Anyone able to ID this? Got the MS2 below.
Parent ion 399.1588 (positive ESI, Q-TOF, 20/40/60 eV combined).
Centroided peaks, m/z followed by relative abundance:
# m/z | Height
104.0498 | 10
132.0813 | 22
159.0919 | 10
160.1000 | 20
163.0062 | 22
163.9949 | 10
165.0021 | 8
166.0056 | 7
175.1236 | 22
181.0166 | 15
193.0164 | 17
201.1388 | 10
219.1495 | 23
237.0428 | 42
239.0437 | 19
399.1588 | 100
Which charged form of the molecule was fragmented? [M+H]+
State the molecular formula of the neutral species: C21H23ClN4O2
Structure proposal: O=c1c2cc(Cl)ccc2ncn1CC(O)CN1CCN(c2ccccc2)CC1
So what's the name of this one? 6-chloro-3-[2-hydroxy-3-(4-phenylpiperazin-1-yl)propyl]-3,4-dihydroquinazolin-4-one
